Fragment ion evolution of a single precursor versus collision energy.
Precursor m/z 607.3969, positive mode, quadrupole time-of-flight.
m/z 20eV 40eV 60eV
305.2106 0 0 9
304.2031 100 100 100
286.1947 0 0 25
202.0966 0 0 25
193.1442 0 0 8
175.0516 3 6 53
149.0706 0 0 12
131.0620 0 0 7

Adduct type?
[2M+H]+
Write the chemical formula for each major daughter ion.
304.2031 C17H26N3O2+, 286.1947 C17H24N3O+, 175.0516 C9H7N2O2+
Empirical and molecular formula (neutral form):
C17H25N3O2
Structural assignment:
CCC(CC)CN(CC)C(=O)c1ccc2[nH]c(CO)nc2c1
